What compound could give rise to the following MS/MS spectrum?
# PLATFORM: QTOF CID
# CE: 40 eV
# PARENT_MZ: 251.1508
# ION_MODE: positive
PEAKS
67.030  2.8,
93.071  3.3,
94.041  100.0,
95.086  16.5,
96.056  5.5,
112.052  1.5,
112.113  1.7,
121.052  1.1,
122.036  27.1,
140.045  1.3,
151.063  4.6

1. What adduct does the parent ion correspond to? [M+H]+
2. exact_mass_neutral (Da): 250.1430
3. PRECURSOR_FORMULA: C12H19N4O2+
4. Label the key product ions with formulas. 151.063 C6H7N4O+; 122.036 C5H4N3O+; 96.056 C4H6N3+; 95.086 C7H11+; 94.041 C4H4N3+
5. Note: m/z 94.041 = C4H4N3+
6. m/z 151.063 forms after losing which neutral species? C6H12O
7. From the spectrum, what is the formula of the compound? C12H18N4O2
8. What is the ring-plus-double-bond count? 6
9. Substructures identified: amide, alcohol
10. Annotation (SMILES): C(NC(=O)c1nccnc1N)C1CCCCC1O
